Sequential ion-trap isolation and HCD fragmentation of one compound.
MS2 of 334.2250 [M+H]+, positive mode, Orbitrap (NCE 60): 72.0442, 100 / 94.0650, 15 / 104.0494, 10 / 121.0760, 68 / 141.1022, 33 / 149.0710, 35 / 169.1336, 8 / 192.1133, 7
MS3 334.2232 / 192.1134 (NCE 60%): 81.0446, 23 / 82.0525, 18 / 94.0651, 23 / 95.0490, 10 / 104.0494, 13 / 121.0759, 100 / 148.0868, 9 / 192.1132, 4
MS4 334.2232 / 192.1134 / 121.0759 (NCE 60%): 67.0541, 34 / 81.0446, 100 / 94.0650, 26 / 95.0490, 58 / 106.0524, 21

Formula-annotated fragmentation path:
C17H28N5O2+, minus C7H14N2O gives C10H14N3O+, minus C3H5NO gives C7H9N2+
What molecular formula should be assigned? C17H27N5O2
Connectivity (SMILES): CN(C)C(=O)N1CCN(C(=O)C2CCn3cncc3C2)C(C)(C)C1
